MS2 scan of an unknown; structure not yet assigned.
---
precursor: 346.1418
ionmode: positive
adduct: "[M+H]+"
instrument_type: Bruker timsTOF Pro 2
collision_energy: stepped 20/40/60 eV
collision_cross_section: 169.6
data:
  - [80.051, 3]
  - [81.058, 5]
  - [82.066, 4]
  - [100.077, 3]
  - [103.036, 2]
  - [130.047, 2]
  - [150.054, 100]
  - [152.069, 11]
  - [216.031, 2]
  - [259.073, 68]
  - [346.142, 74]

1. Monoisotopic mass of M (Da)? 345.1334
2. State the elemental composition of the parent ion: C12H23F3N3O3S+
3. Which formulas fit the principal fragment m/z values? 259.073 C8H14F3N2O2S+; 152.069 C6H9F3N+; 150.054 C6H7F3N+; 100.077 C5H10NO+; 82.066 C5H8N+; 81.058 C5H7N+
4. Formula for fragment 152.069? C6H9F3N+
5. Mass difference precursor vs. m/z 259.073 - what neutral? C4H9NO
6. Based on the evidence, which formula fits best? C12H22F3N3O3S
7. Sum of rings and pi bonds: 2
8. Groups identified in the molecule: amide; tertiary amine; sulfonamide; pyrrolidine; trifluoromethyl
9. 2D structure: CN(C)C(=O)CCN1CC(C(F)(F)F)C(S(=O)(=O)N(C)C)C1
